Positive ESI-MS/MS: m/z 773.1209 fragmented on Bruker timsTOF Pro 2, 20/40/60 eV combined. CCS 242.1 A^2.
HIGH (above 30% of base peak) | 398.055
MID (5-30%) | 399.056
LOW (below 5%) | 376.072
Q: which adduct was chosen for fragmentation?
[2M+Na]+
Neutral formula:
C18H12F3N3OS
What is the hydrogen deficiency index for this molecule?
13
SMILES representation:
Cc1ccn(Cc2csc(-c3ccc(C(F)(F)F)cc3)n2)c(=O)c1C#N
